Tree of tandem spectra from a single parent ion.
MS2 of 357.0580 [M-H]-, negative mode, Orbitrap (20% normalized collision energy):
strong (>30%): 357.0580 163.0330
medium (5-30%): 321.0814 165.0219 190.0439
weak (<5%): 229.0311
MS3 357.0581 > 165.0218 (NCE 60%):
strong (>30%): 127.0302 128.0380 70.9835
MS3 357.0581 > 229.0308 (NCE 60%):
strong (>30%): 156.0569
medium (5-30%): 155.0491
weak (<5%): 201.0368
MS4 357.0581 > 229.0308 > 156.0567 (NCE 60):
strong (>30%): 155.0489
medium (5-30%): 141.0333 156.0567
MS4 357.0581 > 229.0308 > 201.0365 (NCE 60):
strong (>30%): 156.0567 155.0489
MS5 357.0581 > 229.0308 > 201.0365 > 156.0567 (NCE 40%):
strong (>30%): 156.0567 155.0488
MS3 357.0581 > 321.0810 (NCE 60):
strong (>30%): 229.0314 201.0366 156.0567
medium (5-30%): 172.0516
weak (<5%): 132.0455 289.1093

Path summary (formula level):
C17H14ClN4OS- -(ClH)-> C17H13N4OS-
Q: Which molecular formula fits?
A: C17H15ClN4OS
Q: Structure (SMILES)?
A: Cc1ccnc(Nc2ncc(C(=O)Nc3c(C)cccc3Cl)s2)c1
